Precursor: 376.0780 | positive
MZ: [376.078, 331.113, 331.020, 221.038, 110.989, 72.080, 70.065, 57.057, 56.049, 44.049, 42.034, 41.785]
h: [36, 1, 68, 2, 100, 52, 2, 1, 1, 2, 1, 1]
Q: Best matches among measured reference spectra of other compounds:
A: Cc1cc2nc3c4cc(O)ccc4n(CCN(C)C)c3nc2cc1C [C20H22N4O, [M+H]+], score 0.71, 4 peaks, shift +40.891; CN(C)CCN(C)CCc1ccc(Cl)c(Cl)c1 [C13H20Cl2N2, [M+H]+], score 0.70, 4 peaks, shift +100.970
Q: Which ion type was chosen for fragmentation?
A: [M+H]+
Q: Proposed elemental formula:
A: C17H17N3O3S2
Q: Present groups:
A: amide, tertiary amine, benzene ring, thiophene, thiazole
Q: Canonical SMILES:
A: CN(C)CCN(C(=O)c1cccs1)c1nc2cc3c(cc2s1)OCO3
Q: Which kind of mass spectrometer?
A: Orbitrap ID-X
Q: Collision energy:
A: stepped or merged NCE 20/30/60
